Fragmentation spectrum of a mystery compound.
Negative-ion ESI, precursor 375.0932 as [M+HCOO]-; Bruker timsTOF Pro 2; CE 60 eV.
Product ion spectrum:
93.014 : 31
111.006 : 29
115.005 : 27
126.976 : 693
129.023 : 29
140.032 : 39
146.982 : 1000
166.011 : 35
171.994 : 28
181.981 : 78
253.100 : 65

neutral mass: 330.0947
precursor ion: C16H18ClF2N2O4-
fragments: 181.981 C8H2ClFNO-; 146.982 C6H2ClF2-; 140.032 C7H4F2N-
formula: C15H17ClF2N2O2
rdbe: 7
groups: urea; benzene ring; aryl fluoride; aryl chloride
smiles: O=C(NCc1cc(F)c(Cl)cc1F)NC1CC12CCOCC2
name: 1-[(4-chloro-2,5-difluorophenyl)methyl]-3-{6-oxaspiro[2.5]octan-1-yl}urea
